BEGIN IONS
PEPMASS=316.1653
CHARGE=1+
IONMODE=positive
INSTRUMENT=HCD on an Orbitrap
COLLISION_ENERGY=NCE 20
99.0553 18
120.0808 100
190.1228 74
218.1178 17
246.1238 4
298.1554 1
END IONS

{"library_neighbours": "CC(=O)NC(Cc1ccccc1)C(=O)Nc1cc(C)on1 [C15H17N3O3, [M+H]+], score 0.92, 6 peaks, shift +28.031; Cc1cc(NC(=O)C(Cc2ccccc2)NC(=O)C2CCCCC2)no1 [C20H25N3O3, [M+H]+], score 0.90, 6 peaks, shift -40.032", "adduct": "[M+H]+", "formula": "C17H21N3O3", "fragments": "190.1228 C12H16NO+; 120.0808 C8H10N+; 99.0553 C4H7N2O+", "smiles": "Cc1cc(NC(=O)C(Cc2ccccc2)NC(=O)C(C)C)no1"}
